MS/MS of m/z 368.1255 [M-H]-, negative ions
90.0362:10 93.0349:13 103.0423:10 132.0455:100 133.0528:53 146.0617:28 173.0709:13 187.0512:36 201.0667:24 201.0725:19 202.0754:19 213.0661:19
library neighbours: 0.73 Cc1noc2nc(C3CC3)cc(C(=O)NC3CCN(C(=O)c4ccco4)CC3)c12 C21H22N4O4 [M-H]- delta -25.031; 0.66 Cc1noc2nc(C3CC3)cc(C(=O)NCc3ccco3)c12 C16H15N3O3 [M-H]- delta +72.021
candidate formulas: C19H19N3O5 (+0.8 ppm), C9H20ClF4N7O2 (+6.7 ppm), C15H20F5N3S (+8.0 ppm), C21H21FNO2P (+9.2 ppm); 95 CHNOPSFCl formulas within 10 ppm
formula: C19H19N3O5
rdbe: 12
groups: carboxylic acid, amide, pyridine, furan
smiles: Cc1oc(CN(C)C(=O)c2cc(C3CC3)nc3onc(C)c23)cc1C(=O)O
instrument: Bruker timsTOF Pro 2
collision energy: 60 eV
ccs: 193.2
